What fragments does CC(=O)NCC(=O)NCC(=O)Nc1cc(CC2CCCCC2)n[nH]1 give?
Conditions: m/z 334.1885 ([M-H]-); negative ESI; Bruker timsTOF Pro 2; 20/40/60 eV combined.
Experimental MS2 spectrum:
small, below 5%: 292.1774 [C14H22N5O2-]	113.0357 [C4H5N2O2-]	95.0490
medium, 5-30%: 204.1143 [C11H14N3O-]	155.0463 [C6H7N2O3-]
large, above 30% of base peak: 334.1887 [C16H24N5O3-]	235.1569 [C12H19N4O-]	178.1350 [C10H16N3-]
Ion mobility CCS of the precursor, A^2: 194.8
